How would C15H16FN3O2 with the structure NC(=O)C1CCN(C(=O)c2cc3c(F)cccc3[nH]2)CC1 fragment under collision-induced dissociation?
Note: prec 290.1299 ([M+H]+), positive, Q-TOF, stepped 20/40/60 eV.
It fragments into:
#m/z	интенсивность
290.131	21
273.104	18
245.109	14
162.036	100
155.082	18
148.057	11
134.041	36
129.103	88
127.088	6
112.076	86
110.060	2
107.030	67
94.065	3
84.081	20
Ion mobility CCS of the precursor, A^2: 165.5
